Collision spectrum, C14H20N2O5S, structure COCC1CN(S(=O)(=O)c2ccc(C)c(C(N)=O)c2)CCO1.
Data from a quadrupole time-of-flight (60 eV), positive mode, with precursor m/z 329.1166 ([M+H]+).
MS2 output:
65.0387:4 77.0389:69 79.0544:59 86.0602:4 89.0388:100 91.0545:20 98.0601:13 100.0760:5 106.0652:41 107.0495:19 117.0339:53 119.0492:7 134.0595:7 135.0430:5 171.0116:5 199.0054:6
Ion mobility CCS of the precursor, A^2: 169.0
